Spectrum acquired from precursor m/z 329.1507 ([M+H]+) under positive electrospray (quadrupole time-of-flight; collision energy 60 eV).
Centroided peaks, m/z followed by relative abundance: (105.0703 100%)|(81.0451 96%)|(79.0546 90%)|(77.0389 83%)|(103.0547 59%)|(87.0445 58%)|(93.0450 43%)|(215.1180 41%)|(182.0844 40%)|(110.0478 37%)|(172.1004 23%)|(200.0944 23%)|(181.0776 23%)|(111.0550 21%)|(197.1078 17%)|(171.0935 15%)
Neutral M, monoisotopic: 328.1423
Annotated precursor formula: C18H21N2O4+
Annotate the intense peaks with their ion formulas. 105.0703 C8H9+; 103.0547 C8H7+; 81.0451 C4H5N2+; 79.0546 C6H7+; 77.0389 C6H5+
Fragment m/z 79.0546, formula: C6H7+
If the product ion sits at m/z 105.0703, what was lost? C10H12N2O4
Do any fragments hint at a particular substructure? 77.0389 = phenyl
Formula: C18H20N2O4
DBE: 10
Which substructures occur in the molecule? amide; benzene ring; pyridine
Propose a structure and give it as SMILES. C(=O)(Nc1cccnc1Oc1cccc(C)c1C)C1COCCO1
